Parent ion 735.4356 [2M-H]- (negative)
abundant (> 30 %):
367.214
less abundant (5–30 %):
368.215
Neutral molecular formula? C21H28N4O2. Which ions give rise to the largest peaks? 367.214 C21H27N4O2-. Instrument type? Bruker timsTOF Pro 2. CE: 20 eV. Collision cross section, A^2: 275.4.
